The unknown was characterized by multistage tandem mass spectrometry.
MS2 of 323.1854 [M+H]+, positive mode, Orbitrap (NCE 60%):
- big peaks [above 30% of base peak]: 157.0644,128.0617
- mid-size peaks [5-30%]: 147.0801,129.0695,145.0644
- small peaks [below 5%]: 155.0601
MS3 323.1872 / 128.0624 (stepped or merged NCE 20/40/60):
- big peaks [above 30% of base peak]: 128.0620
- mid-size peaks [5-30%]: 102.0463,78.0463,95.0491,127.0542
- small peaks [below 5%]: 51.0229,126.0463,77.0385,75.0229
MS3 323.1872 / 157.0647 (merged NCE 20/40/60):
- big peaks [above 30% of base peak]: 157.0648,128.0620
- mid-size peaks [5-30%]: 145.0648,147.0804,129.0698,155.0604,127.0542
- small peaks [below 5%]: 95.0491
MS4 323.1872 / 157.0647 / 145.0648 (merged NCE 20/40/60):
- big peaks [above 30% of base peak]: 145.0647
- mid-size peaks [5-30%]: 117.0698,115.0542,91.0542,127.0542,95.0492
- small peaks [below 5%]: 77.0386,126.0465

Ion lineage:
C19H23N4O+, minus C9H15N4O gives C10H8+
C19H23N4O+, minus C8H14N4 gives C11H9O+, minus C gives C10H9O+
Formula: C19H22N4O. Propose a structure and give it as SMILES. Cn1cnnc1C1CCN(C(=O)c2ccc3c(c2)CCC=C3)CC1.
